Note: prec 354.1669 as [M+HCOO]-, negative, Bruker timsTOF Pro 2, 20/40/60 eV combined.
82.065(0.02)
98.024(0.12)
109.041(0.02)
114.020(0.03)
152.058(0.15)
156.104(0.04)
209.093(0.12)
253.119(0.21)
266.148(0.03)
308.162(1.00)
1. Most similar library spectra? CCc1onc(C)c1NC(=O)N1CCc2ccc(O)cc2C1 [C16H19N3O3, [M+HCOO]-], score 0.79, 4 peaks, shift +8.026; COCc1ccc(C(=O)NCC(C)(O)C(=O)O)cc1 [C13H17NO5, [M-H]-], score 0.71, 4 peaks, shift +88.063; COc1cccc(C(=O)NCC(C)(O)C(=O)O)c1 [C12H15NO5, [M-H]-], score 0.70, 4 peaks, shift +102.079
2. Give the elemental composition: C15H23N3O4
3. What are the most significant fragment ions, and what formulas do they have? 308.162 C15H22N3O4-; 253.119 C12H17N2O4-; 209.093 C10H13N2O3-; 156.104 C8H14NO2-; 98.024 C4H4NO2-
4. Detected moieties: urea; morpholine
5. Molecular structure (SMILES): CCc1noc(C)c1NC(=O)N1CC(C)OC2(CCOC2)C1
6. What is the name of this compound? N-(3-ethyl-5-methyl-1,2-oxazol-4-yl)-7-methyl-2,6-dioxa-9-azaspiro[4.5]decane-9-carboxamide
